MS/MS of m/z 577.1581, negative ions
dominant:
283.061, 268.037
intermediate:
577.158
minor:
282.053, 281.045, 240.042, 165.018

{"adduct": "[M-H]-", "candidate_formulas": "C20H27F5N4O10 (+1.1 ppm), C27H30O14 (+3.1 ppm), C14H34F3N8O7PS2 (-4.8 ppm); 390 CHNOPSFCl formulas within 5 ppm", "formula": "C27H30O14", "precursor_ion": "C27H29O14-", "fragments": "283.061 C16H11O5-; 268.037 C15H8O5-; 240.042 C14H8O4-", "smiles": "COc1cc(OC2OC(COC3OCC(O)C(O)C3O)C(O)C(O)C2O)c2c(=O)cc(-c3ccc(O)cc3)oc2c1", "name": "Yuankanin", "instrument": "Orbitrap ID-X", "collision_energy": "NCE 20/45/60 merged"}
